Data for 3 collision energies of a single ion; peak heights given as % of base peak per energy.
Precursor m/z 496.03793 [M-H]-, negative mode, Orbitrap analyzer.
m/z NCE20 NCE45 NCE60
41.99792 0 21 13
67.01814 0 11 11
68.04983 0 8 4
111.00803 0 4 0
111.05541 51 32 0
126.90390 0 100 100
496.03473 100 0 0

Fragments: 41.99792 CNO-
Formula: C19H20IN3O5
Smiles: CCOC(=O)N1CCN(C(=O)c2cc(I)ccc2NC(=O)c2ccco2)CC1
